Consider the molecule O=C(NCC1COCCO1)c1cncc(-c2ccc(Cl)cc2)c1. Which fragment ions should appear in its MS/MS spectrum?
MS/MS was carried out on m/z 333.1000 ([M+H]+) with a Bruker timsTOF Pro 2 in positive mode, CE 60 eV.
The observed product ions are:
152.050; 0.35 (C11H6N+) | 153.058; 0.75 (C11H7N+) | 154.065; 1.00 (C11H8N+) | 188.027; 0.89 (C11H7ClN+) | 189.034; 0.76 | 190.041; 0.42 (C11H9ClN+)
Ion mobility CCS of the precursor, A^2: 188.6
